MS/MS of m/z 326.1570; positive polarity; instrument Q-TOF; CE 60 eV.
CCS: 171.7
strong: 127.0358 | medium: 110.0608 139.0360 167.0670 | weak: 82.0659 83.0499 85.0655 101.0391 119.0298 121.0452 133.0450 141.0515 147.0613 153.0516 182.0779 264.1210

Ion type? [M+H]+. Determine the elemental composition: C17H21F2NO3. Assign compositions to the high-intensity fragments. 182.0779 C10H10F2N+, 167.0670 C10H9F2+, 139.0360 C8H5F2+, 127.0358 C7H5F2+, 85.0655 C5H9O+. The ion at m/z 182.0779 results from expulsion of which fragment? C7H12O3. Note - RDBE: 7. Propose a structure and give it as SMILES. COC1(C(=O)N2CCC(c3c(F)cccc3F)C2)CCOCC1.
